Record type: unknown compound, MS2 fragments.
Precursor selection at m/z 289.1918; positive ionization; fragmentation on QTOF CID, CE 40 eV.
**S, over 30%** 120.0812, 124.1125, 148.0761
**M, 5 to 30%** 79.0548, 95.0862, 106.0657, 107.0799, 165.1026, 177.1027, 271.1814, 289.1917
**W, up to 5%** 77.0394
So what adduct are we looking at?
[M+H]+
Identify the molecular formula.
C17H24N2O2
Compound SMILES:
Cc1cncc(CCC(=O)N2CCC(O)C23CCCC3)c1
